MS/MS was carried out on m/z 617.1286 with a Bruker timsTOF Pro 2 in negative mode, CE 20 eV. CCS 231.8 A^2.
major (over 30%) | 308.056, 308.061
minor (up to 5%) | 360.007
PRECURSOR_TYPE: [2M-H]-
Give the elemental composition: C14H15NO5S
